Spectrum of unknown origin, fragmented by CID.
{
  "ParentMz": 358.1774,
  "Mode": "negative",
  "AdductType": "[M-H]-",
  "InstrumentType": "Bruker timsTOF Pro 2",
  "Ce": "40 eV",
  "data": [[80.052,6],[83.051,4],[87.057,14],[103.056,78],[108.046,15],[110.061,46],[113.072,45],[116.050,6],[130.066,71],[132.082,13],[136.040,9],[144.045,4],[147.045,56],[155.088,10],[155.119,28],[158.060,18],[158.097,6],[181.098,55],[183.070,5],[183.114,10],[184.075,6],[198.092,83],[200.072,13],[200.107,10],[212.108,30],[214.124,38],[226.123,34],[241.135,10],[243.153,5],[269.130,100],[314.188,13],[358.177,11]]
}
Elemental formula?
C19H25N3O4
What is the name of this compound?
2-[1-(dimethylcarbamoyl)piperidine-4-carbonyl]-1,2,3,4-tetrahydroisoquinoline-8-carboxylic acid
Suggested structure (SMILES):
CN(C)C(=O)N1CCC(C(=O)N2CCc3cccc(C(=O)O)c3C2)CC1
